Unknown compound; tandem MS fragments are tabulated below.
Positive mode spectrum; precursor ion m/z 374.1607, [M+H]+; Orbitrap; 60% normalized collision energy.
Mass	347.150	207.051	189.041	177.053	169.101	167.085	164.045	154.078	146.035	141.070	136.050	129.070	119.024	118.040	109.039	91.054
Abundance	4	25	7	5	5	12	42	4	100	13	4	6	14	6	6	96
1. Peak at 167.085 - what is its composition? C13H11+
2. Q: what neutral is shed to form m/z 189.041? C13H15N
3. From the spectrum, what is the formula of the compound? C21H19N5O2
4. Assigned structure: NC(=O)c1cnn2c(C(=O)N3C4C=C(c5ccccc5)CC3CC4)ccnc12
